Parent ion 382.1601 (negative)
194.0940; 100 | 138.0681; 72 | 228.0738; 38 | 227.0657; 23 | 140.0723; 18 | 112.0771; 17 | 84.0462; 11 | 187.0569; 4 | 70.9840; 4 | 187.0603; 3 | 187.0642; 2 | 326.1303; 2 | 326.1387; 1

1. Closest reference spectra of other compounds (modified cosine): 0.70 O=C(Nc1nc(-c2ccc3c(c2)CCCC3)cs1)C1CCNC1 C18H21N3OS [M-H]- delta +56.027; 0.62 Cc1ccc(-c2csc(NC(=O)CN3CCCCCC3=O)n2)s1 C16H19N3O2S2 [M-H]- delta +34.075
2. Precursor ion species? [M-H]-
3. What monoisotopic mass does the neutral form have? 383.1667
4. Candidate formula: C21H25N3O2S
5. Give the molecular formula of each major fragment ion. 228.0738 C13H12N2S-; 227.0657 C13H11N2S-; 140.0723 C7H10NO2-; 112.0771 C6H10NO-; 84.0462 C4H6NO-
6. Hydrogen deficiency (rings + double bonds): 11
7. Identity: 1-propanoyl-N-[4-(5,6,7,8-tetrahydronaphthalen-2-yl)-1,3-thiazol-2-yl]pyrrolidine-3-carboxamide
8. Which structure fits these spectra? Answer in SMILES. CCC(=O)N1CCC(C(=O)Nc2nc(-c3ccc4c(c3)CCCC4)cs2)C1
9. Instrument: Bruker timsTOF Pro 2
10. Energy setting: 60 eV
11. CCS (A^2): 209.7
